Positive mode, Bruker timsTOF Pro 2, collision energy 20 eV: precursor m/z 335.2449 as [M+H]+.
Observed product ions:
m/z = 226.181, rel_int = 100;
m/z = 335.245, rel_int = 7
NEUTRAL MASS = 334.2369
PRECURSOR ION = C18H31N4O2+
FRAGMENTS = 226.181 C13H24NO2+
FORMULA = C18H30N4O2
RDBE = 6
GROUPS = alcohol, methoxy, tertiary amine, pyrrolidine
SMILES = COC1CC(c2nnc3n2CCC3)N(CC2(O)CCC(C)CC2)C1
